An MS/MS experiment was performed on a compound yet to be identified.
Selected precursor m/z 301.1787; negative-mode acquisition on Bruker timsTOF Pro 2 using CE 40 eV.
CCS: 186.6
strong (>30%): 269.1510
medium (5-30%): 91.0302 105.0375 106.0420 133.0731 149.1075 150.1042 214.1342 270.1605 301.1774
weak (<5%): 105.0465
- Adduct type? [M-H]-
- Name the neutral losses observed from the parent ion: CH4O (methanol) to 269.1510
- Formula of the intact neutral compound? C15H22N6O
- What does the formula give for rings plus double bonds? 8
- Substructures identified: methoxy, pyrrolidine, pyrimidine
- Structure, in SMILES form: CCc1cc(CC)nc(N2CC(OC)C(c3c[nH]nn3)C2)n1
